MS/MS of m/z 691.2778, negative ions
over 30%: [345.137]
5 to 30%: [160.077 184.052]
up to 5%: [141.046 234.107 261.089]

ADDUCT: [2M-H]-
FORMULA: C20H18N4O2
PRECURSOR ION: C40H35N8O4-
SMILES: C(=O)(Nc1cccc(-n2ccnc2)c1)c1ccc(C(=O)NC2CC2)cc1
INSTRUMENT: Bruker timsTOF Pro 2
COLLISION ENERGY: 60 eV
CCS: 272.4
